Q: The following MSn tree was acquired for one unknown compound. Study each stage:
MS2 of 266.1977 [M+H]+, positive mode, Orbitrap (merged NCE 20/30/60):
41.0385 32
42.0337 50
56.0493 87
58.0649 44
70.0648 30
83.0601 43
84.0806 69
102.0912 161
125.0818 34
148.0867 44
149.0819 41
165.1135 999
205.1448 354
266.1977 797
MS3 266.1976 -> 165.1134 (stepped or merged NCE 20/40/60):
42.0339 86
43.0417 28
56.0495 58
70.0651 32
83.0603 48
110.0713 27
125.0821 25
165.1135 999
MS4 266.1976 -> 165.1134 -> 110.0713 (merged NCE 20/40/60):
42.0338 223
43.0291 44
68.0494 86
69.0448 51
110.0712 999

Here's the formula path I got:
C13H24N5O+ -(C5H11NO)-> C8H13N4+ -(C3H5N)-> C5H8N3+
1. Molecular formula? C13H23N5O
2. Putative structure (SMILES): Cc1nnc(N2CC(C)N(CCO)C(C)C2)nc1C
